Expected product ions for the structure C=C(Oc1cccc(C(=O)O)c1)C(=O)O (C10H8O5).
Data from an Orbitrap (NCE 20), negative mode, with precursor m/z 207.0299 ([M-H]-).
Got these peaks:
mz	Abund	label
137.024	1.00	C7H5O3-
135.045	0.57	C8H7O2-
93.034	0.24	C6H5O-
87.008	0.20	C3H3O3-
179.035	0.12	C9H7O4-
99.008	0.04
163.040	0.02	C9H7O3-
